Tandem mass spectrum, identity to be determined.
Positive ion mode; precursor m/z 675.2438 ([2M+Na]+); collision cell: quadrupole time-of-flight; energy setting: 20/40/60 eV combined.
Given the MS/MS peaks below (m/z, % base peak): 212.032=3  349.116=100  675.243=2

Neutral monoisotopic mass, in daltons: 326.1267
Proposed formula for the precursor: C36H36N4NaO8+
Major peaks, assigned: 349.116 C18H18N2NaO4+
What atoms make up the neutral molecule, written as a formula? C18H18N2O4
What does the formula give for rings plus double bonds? 11
Can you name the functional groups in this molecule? carboxylic acid; amide; benzene ring
Please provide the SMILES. O=C(NC1C2CCC(C2)C1C(=O)O)c1coc(-c2ccccc2)n1
